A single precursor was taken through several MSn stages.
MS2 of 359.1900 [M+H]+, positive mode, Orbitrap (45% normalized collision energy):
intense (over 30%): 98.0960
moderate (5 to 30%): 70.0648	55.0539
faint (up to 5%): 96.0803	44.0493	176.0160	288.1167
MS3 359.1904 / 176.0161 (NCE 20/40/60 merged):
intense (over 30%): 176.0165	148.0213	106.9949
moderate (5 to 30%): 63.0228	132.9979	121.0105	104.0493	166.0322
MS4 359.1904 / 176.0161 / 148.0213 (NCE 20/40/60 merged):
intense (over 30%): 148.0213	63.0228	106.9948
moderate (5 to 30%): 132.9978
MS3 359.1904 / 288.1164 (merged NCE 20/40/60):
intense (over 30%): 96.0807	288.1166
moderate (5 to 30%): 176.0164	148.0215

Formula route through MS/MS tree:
C19H27N4OS+, minus C10H21N3 gives C9H6NOS+, minus CO gives C8H6NS+
C19H27N4OS+, minus C4H9N gives C15H18N3OS+
Q: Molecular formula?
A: C19H26N4OS
Q: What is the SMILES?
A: Cc1nc2ccc(C(=O)NC3CCN(C4CCN(C)CC4)C3)cc2s1
